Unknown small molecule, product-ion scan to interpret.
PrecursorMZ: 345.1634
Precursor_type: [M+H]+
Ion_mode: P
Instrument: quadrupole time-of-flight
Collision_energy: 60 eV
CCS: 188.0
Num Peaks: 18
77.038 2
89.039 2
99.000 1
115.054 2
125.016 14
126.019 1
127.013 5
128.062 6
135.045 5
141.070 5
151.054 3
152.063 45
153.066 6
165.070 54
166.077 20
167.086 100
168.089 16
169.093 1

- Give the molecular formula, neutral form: C19H24N2O2S
- Name: N-[1-({[1,1'-biphenyl]-4-yl}methyl)piperidin-4-yl]methanesulfonamide
- Can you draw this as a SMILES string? CS(=O)(=O)NC1CCN(Cc2ccc(-c3ccccc3)cc2)CC1
